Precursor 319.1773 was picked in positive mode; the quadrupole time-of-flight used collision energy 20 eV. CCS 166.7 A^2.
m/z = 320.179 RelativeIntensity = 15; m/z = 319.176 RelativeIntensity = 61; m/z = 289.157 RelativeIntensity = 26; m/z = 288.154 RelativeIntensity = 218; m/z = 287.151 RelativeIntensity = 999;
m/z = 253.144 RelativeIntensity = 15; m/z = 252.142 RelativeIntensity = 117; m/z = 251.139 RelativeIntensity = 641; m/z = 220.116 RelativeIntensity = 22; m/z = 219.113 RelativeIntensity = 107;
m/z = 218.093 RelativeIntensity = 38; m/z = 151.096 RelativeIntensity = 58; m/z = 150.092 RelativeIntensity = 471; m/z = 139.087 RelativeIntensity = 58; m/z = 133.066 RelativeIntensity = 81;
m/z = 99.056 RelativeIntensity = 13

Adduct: [M+H]+
Candidate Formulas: C16H22N4O3 (+2.6 ppm), C14H24F2N4S (+3.3 ppm), C10H24F2N4O5 (-4.6 ppm), C14H19FN8 (-5.2 ppm), C16H22F4N2 (-5.9 ppm); 23 CHNOPSFCl formulas within 10 ppm
Formula: C16H22N4O3
Rdbe: 8
Smiles: c1cn(CCNC(=O)N2CCCC2c2ccc(COC)o2)cn1
